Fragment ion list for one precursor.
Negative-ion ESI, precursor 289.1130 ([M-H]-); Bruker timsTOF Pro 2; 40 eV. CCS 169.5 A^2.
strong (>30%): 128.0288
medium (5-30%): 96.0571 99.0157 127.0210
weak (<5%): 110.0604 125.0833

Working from [M-H]-: M = 289.1130 + 1.0073 = 290.1203 Da.
10 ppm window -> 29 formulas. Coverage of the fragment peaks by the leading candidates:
C14H18N4OS +0.5 ppm, 100%
C11H16F2N4O3 +4.2 ppm, 100%
C9H18F4N4S +5.0 ppm, 100%
Both C14H18N4OS and C11H16F2N4O3 annotate the same product ions, yet the formula is C14H18N4OS (+0.5 ppm, RDBE 8).
Given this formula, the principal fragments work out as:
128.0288 C4H6N3S-, loss of C10H11NO
99.0157 C4H5NS-, loss of C10H12N3O
96.0571 C4H6N3-, loss of C10H11NOS
Proposed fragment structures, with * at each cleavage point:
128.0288 *Sc1nnc(CC)[nH]1
96.0571 *c1nnc(CC)[nH]1
The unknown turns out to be 2-[(5-ethyl-4H-1,2,4-triazol-3-yl)sulfanyl]-N-methyl-3-phenylpropanamide; its formula is C14H18N4OS and its SMILES is CCc1nnc(SC(Cc2ccccc2)C(=O)NC)[nH]1.
